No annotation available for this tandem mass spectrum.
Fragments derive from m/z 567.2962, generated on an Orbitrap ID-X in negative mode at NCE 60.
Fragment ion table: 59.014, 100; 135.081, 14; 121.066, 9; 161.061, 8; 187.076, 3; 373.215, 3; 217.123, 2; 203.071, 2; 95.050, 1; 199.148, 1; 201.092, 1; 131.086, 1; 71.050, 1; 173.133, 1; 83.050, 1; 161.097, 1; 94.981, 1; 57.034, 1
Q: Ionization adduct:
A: [M-H]-
Q: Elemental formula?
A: C33H44O8
Q: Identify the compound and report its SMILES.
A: C1CC2C3(C)C=CC(=O)C(C)C3C(OC(C)=O)C(=O)C2(C)C2(C)CC(OC(C)=O)C(=C(CCC=C(C)C)C(=O)O)C12
Q: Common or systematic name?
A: helvolic acid
